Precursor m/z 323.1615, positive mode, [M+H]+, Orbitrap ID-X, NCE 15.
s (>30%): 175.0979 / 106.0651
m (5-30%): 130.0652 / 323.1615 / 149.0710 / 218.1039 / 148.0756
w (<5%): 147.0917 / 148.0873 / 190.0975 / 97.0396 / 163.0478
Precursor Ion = C17H19N6O+
Fragments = 218.1039 C10H12N5O+; 175.0979 C9H11N4+; 149.0710 C8H9N2O+; 148.0873 C8H10N3+; 106.0651 C7H8N+
Formula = C17H18N6O
Rdbe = 12
Groups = urea; benzene ring; pyridine
Smiles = c1cnccc1CCNC(=O)NCc1cn(-c2ccccc2)nn1
